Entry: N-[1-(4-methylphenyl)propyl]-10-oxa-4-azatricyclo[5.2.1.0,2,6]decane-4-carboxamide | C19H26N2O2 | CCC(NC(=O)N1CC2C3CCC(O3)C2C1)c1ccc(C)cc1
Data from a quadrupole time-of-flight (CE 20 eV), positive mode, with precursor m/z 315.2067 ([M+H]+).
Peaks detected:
> 105.071(8) = C8H9+
> 122.097(3) = C8H12N+
> 133.102(22) = C10H13+
> 140.108(100) = C8H14NO+
> 166.087(31) = C9H12NO2+
> 183.114(36) = C9H15N2O2+
> 315.208(22) = C19H27N2O2+
